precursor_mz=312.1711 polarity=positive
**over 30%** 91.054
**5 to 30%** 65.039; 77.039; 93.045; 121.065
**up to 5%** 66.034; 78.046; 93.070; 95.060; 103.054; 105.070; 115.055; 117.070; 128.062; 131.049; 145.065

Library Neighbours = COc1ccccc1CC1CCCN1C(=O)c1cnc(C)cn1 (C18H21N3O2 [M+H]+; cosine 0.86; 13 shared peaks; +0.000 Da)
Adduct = [M+H]+
Formula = C18H21N3O2
Precursor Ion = C18H22N3O2+
Fragments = 121.065 C8H9O+, 93.045 C5H5N2+, 91.054 C7H7+, 77.039 C6H5+, 65.039 C5H5+
Smiles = COc1ccccc1C1(CNC(=O)c2cnc(C)cn2)CCC1
Instrument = Bruker timsTOF Pro 2
Collision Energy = 60 eV
Ccs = 172.5
